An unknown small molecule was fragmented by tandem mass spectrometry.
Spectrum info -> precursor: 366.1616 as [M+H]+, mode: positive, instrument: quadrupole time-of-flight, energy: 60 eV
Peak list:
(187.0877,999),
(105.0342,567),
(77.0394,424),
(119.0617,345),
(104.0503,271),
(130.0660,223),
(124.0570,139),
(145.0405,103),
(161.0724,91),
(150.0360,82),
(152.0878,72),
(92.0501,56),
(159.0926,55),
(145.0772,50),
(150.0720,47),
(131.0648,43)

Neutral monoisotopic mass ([M+H]+): 366.1616 - 1.0073 = 365.1543 Da
Elemental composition C21H20FN3O2 (+1.0 ppm, RDBE 13), picked from 72 formulas within 10 ppm.
Identify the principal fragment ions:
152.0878 C9H11FN+, loss of C12H10N2O2
150.0720 C9H9FN+, loss of C12H12N2O2
150.0360 C8H5FNO+, loss of C13H16N2O
124.0570 C7H7FN+, loss of C14H14N2O2
These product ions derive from O=C(CCCc1nnc(-c2ccccc2)o1)N1CCCc2cccc(F)c21, molecular formula C21H20FN3O2.
